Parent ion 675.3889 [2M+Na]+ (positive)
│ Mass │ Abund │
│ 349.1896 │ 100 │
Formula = C20H26N2O2
Instrument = Bruker timsTOF Pro 2
Collision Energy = 20/40/60 eV combined
Ccs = 262.3
